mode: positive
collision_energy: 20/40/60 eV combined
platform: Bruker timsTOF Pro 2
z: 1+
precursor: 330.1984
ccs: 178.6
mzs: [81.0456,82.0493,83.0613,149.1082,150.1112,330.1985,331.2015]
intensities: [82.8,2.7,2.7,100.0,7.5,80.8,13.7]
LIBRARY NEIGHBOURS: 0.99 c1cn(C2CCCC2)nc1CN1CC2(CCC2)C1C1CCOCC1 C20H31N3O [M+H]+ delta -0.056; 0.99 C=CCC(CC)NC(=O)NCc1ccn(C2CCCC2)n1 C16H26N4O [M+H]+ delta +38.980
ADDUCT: [M+H]+
FORMULA: C19H24FN3O
PRECURSOR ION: C19H25FN3O+
SMILES: c1cc(CN2CC(O)CC2c2cccc(F)c2)nn1C1CCCC1
